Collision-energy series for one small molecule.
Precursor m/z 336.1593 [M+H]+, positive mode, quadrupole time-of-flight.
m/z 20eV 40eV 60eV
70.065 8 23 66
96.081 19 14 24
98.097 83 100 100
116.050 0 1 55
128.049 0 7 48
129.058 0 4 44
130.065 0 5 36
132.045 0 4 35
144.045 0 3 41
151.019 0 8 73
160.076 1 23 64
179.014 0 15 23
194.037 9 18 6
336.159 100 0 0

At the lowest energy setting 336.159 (C16H23ClN5O+) is the base peak; at the highest, 98.097 (C6H12N+) is.
Annotate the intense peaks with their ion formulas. 98.097 C6H12N+; 96.081 C6H10N+; 70.065 C4H8N+. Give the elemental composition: C16H22ClN5O. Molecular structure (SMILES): COc1ccc(Cl)c(-n2cc(CNC3CCN(C)CC3)nn2)c1.
